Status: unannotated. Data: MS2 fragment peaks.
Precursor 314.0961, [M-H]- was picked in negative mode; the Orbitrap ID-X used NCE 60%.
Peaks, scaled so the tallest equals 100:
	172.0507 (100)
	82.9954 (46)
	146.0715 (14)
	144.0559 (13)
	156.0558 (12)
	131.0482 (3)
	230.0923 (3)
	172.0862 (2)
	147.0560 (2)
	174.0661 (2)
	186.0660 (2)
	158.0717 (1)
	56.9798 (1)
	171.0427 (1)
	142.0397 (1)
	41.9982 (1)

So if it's [M-H]-, the molecule itself is 314.0961 + 1.0073 = 315.1034 Da.
Candidates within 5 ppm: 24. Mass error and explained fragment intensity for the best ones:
C9H14FN9OS +2.4 ppm, 97%
C16H17N3O2S -2.4 ppm, 98%
C8H19ClFN7OS -3.4 ppm, 85%
Of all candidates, C16H17N3O2S explains the product ions best (-2.4 ppm, RDBE 10).
Peak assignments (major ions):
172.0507 C9H6N3O-, loss of C7H10OS
156.0558 C9H6N3-, loss of C7H10O2S
146.0715 C8H8N3-, loss of C8H8O2S
144.0559 C8H6N3-, loss of C8H10O2S
131.0482 C7H5N3-, loss of C9H11O2S
82.9954 C4H3S-, loss of C12H13N3O2
Cleavage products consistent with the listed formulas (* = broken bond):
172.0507 *Nc1nc2ccccc2n1CC(*)=O
131.0482 *Nc1nc2ccccc2n1*
82.9954 *c1cccs1
With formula C16H17N3O2S, the structure that explains the spectrum is O=C(Cn1c(NCCCO)nc2ccccc21)c1cccs1.
